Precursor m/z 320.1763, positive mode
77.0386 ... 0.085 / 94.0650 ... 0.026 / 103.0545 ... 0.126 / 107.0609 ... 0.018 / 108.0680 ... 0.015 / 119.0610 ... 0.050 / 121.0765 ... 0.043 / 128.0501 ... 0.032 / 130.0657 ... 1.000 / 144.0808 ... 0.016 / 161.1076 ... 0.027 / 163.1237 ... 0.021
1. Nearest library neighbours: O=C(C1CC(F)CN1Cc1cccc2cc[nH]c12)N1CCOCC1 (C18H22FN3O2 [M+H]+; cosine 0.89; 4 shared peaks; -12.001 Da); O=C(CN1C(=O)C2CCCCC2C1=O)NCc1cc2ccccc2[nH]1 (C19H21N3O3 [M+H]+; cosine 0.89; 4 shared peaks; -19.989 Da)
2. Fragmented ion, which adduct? [M+H]+
3. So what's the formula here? C20H21N3O
4. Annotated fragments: 130.0657 C9H8N+, 128.0501 C9H6N+, 121.0765 C7H9N2+, 119.0610 C7H7N2+, 103.0545 C8H7+, 77.0386 C6H5+
5. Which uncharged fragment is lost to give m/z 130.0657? C11H14N2O
6. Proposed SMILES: O=C(Cc1c[nH]c2ccccc12)Nc1ccccc1N1CCCC1
7. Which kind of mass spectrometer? Bruker timsTOF Pro 2
8. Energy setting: 60 eV
9. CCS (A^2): 177.1
